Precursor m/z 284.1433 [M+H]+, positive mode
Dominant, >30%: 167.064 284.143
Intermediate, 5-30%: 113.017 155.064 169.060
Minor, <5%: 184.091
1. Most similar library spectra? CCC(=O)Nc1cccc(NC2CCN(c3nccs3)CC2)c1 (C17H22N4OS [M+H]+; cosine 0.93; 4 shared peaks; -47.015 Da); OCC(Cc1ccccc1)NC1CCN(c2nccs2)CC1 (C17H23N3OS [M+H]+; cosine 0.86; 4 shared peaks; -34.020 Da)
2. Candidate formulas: C13H18F5N (+0.3 ppm), C13H21N3O2S (+2.0 ppm), C12H26ClNO2S (-4.4 ppm), C10H19F2N3O4 (+5.9 ppm); 20 CHNOPSFCl formulas within 10 ppm
3. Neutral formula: C13H21N3O2S
4. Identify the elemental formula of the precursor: C13H22N3O2S+
5. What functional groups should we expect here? alcohol, secondary amine, piperidine, thiazole
6. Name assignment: (3-{[1-(1,3-thiazol-2-yl)piperidin-4-yl]amino}oxolan-3-yl)methanol
7. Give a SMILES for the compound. C1CC(CO)(NC2CCN(c3nccs3)CC2)CO1
8. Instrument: Bruker timsTOF Pro 2
9. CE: 20 eV
10. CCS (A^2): 161.0
